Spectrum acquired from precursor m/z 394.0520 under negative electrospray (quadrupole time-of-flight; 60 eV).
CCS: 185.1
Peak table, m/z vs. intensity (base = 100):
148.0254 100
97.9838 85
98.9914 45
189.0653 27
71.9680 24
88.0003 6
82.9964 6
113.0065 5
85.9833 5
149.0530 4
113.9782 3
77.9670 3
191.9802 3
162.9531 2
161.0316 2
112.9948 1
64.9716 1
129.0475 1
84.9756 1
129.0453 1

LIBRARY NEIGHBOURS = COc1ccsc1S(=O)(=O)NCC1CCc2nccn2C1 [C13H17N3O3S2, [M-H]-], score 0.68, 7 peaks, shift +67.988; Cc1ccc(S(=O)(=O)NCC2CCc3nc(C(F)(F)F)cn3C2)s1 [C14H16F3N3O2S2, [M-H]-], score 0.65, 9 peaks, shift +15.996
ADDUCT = [M-H]-
NEUTRAL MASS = 395.0585
FORMULA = C14H16F3N3O3S2
FRAGMENTS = 189.0653 C8H8F3N2-; 98.9914 C4H3OS-; 82.9964 C4H3S-
SMILES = COc1ccsc1S(=O)(=O)NCC1CCc2nc(C(F)(F)F)cn2C1
